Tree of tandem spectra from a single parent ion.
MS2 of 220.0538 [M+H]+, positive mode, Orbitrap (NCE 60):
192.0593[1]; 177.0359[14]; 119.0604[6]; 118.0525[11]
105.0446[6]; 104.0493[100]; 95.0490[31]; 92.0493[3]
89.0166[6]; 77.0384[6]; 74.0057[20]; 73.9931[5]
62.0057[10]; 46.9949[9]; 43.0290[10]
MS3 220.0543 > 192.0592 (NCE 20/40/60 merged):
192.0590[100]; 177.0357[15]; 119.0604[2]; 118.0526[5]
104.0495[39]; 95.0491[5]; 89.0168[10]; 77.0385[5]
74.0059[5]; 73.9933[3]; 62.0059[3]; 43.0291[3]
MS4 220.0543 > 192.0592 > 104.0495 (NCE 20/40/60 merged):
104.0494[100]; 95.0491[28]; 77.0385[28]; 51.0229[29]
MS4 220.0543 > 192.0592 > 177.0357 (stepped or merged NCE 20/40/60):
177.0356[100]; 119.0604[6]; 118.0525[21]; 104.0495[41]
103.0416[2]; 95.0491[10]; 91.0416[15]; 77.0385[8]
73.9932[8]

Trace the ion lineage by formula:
C10H10N3OS+ -(CO)-> C9H10N3S+ -(CH3)-> C8H7N3S+
So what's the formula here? C10H9N3OS
Structure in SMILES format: CSc1nc(=O)c(-c2ccccc2)n[nH]1
